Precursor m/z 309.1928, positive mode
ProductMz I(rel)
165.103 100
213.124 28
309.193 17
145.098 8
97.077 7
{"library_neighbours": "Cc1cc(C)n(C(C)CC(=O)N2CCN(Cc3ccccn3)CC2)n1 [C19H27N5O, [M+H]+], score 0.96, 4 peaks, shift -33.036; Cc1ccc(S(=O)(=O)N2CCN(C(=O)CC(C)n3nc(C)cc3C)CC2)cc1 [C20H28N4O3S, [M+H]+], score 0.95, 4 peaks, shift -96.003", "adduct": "[M+H]+", "formula": "C15H24N4O3", "smiles": "CNC(=O)C1CN(C(=O)CC(C)n2nc(C)cc2C)CCO1", "instrument": "Bruker timsTOF Pro 2", "collision_energy": "20 eV", "ccs": "170.9"}
